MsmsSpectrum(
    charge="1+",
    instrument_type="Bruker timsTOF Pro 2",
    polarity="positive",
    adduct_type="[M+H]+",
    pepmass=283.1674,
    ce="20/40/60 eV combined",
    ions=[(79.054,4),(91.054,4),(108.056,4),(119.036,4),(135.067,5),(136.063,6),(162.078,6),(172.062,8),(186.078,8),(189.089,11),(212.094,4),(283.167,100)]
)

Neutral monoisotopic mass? 282.1593
Give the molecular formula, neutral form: C15H18N6
Which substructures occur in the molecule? pyrrolidine, pyrazole, pyrimidine
Putative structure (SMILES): n1(-c2ncnc(N3CC4CC=CCC4C3)c2N)cccn1
